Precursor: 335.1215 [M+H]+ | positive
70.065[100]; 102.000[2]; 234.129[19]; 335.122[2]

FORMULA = C17H19FN2O2S
DIAGNOSTIC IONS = 70.065 = pyrrolinium (proline/pyrrolidine immonium)
SMILES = Cc1ccc(CCC(=O)N2CCC(Oc3nccs3)C2)cc1F
NAME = 3-(3-fluoro-4-methylphenyl)-1-[3-(1,3-thiazol-2-yloxy)pyrrolidin-1-yl]propan-1-one
INSTRUMENT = Orbitrap ID-X
COLLISION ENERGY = NCE 20%
